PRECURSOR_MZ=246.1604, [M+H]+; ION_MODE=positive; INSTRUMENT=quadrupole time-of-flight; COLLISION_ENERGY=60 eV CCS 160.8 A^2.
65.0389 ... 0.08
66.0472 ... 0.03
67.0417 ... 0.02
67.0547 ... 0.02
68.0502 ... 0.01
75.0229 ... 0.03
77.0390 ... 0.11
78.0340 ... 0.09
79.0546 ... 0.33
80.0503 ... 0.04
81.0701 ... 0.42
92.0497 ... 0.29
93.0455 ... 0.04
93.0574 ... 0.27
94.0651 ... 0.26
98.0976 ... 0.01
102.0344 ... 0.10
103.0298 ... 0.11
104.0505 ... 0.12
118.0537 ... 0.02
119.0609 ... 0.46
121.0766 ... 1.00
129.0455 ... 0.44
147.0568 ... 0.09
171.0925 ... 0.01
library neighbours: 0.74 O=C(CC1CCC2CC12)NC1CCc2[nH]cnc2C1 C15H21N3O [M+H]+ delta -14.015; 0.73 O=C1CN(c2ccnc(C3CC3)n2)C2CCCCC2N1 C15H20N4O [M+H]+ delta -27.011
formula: C14H19N3O
smiles: NC1CCCC(C(=O)N2CCc3ccncc32)C1
